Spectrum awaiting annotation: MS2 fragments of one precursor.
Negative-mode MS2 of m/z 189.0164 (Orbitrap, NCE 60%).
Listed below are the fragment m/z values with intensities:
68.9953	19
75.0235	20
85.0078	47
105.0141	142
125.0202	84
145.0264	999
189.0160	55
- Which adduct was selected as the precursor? [M-H]-
- Neutral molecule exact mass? 190.0242
- State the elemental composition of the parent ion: C8H4F3O2-
- List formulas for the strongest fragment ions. 145.0264 C7H4F3-, 125.0202 C7H3F2-, 105.0141 C7H2F-, 85.0078 C7H-
- m/z 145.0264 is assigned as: C7H4F3-
- What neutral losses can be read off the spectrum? CO2 (carbon dioxide) to 145.0264
- Suggest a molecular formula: C8H5F3O2
- Compute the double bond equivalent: 5
- Annotated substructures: carboxylic acid, benzene ring, trifluoromethyl
- 2D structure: O=C(O)c1ccc(C(F)(F)F)cc1
- Name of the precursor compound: 4-(Trifluoromethyl)benzoic acid
